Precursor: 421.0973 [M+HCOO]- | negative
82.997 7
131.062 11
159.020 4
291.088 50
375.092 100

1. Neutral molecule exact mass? 376.0994
2. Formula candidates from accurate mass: C19H18ClFN2O3 (+0.3 ppm), C20H16N4O2S (-0.8 ppm), C21H22Cl2O2 (-1.6 ppm), C27H17Cl (-7.4 ppm), C22H14F2N2O2 (-8.6 ppm); 145 CHNOPSFCl formulas within 10 ppm
3. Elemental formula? C20H16N4O2S
4. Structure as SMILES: Cc1ccn2cc(C(=O)Nc3cccc(NC(=O)c4cccs4)c3)nc2c1
5. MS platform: Bruker timsTOF Pro 2
6. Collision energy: stepped 20/40/60 eV
7. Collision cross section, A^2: 278.3
